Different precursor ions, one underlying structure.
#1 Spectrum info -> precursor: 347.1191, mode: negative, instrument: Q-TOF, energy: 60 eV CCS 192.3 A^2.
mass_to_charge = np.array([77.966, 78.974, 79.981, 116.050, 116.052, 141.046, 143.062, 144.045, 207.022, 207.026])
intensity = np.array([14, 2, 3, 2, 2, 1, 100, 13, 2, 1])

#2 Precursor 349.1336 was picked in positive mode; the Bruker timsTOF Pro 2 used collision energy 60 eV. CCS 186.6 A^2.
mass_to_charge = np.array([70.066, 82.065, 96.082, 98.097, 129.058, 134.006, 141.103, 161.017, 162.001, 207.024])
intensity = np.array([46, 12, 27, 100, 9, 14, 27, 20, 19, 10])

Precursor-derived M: 348.1264 from 347.1191 as [M-H]-; 348.1263 from 349.1336 as [M+H]+.
Chemical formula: C16H20N4O3S. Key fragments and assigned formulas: from the [M+H]+ precursor, 161.017 C8H5N2S+, 141.103 C7H13N2O+, 98.097 C6H12N+, 96.082 C6H10N+, 70.066 C4H8N+. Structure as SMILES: c1ccc(S(N)(=O)=O)c2ccnc(C(=O)NC3CCN(C)CC3)c12.
